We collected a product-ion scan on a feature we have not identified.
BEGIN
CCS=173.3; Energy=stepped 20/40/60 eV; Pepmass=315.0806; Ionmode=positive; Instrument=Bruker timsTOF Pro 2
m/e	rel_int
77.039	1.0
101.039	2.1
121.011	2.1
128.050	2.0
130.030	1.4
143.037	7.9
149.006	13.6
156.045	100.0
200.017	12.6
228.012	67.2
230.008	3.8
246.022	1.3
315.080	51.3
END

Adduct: [M+H]+. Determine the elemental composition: C16H14N2O3S. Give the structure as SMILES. O=C(c1csc(-c2cc3ccccc3o2)n1)N1CCOCC1.
